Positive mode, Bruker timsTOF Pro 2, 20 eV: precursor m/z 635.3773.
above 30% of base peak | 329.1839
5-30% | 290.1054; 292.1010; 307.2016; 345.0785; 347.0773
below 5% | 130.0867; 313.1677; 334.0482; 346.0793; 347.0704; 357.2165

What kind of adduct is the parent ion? [2M+Na]+. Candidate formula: C17H26N2O3. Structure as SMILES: COCc1ccccc1CNC(=O)N1CC(C)OC(C)(C)C1.
